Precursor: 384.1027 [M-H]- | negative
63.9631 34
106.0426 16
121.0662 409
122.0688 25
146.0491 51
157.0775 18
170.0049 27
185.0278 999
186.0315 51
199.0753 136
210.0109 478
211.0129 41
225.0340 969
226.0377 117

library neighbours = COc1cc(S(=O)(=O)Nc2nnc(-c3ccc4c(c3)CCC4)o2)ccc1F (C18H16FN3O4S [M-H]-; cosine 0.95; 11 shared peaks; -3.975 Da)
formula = C19H19N3O4S
smiles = COc1ccc(S(=O)(=O)Nc2nnc(-c3ccc4c(c3)CCC4)o2)c(C)c1
instrument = Bruker timsTOF Pro 2
collision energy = 40 eV
ccs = 196.5
